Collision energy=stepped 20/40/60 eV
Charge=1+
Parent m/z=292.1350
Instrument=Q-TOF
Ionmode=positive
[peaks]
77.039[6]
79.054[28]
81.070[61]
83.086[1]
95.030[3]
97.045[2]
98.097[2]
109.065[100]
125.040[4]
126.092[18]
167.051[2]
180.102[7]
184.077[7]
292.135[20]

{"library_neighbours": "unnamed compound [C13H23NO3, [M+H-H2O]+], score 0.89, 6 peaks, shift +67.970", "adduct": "[M+H-NH3]+", "candidate_formulas": "C16H21FN2O3 (+2.1 ppm), C14H18F2N6 (-5.9 ppm), C16H21F5 (-6.7 ppm), C9H24N8S2 (-7.3 ppm); 26 CHNOPSFCl formulas within 10 ppm", "formula": "C16H21FN2O3", "fragments": "184.077 C9H11FNO2+; 180.102 C10H14NO2+; 126.092 C7H12NO+; 125.040 C7H6FO+; 109.065 C7H9O+; 81.070 C6H9+; 79.054 C6H7+; 77.039 C6H5+", "groups": "amide, benzene ring, aryl fluoride", "smiles": "NC(=O)C1CCCCC1NC(=O)CCOc1ccccc1F"}
